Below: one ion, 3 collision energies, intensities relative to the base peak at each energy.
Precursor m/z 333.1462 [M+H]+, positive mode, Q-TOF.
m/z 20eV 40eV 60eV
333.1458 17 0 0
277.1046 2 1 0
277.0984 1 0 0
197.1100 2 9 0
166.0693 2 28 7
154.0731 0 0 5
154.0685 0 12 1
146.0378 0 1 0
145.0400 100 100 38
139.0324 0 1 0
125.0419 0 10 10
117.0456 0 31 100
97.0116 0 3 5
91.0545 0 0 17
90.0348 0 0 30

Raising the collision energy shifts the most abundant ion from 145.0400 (C8H5N2O+) to 117.0456 (C7H5N2+).
formula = C18H16N6O
smiles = N#Cc1ccc(N2CCN(C(=O)c3ccc4[nH]cnc4c3)CC2)nc1
